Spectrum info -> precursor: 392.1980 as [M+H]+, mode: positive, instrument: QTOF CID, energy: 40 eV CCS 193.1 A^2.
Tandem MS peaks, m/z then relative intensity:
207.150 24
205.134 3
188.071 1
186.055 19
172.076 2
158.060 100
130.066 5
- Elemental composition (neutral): C23H25N3O3
- SMILES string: O=C(Cc1cc2ccccc2[nH]c1=O)Nc1ccccc1N1CCC(CO)CC1
- What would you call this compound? N-{2-[4-(hydroxymethyl)piperidin-1-yl]phenyl}-2-(2-oxo-1,2-dihydroquinolin-3-yl)acetamide
